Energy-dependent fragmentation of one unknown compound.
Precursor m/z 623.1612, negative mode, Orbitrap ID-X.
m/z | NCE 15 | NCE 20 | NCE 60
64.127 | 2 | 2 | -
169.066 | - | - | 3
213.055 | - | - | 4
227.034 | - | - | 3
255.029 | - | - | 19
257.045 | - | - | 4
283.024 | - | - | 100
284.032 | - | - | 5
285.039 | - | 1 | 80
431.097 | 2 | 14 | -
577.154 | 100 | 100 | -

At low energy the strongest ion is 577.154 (C27H29O14-), but at high energy 283.024 (C15H7O6-) outgrows it.
Which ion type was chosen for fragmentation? [M+HCOO]-
Identify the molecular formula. C27H30O14
How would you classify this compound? Flavonoid glycosides
Identify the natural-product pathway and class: Shikimates and Phenylpropanoids; Flavonoids
Structure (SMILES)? CC1OC(Oc2cc(O)c3c(=O)c(OC4OC(C)C(O)C(O)C4O)c(-c4ccc(O)cc4)oc3c2)C(O)C(O)C1O
What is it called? Kaempferitrin
